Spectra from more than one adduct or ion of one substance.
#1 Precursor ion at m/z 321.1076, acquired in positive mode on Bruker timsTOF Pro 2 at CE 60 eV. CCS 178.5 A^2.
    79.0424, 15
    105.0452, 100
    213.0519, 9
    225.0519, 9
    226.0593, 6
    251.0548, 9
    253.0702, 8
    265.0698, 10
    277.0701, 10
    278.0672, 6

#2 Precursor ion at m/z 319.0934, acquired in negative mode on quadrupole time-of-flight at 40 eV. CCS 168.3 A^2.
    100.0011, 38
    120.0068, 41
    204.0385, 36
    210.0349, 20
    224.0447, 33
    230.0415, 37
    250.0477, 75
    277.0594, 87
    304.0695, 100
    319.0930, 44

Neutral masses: 320.1003 from 321.1076 as [M+H]+; 320.1007 from 319.0934 as [M-H]-.
Q: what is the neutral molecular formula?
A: C14H11F3N6
Q: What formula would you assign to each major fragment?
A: from the [M+H]+ precursor, 226.0593 C10H7F3N3+, 225.0519 C10H6F3N3+
Q: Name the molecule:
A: N-(1-methyl-1H-pyrazol-4-yl)-2-(pyridin-4-yl)-6-(trifluoromethyl)pyrimidin-4-amine
Q: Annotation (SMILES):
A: Cn1cc(Nc2cc(C(F)(F)F)nc(-c3ccncc3)n2)cn1
